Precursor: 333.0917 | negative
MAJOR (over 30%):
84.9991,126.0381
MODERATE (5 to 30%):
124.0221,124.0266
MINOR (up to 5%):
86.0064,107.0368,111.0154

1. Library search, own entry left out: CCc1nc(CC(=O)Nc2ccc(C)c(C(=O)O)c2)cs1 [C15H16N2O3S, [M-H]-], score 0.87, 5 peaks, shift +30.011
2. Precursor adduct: [M-H]-
3. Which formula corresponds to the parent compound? C16H18N2O4S
4. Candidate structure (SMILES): CCc1nc(CC(=O)NCc2ccc(OC)c(C(=O)O)c2)cs1
5. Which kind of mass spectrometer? Bruker timsTOF Pro 2
6. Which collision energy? 60 eV
7. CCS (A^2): 176.6
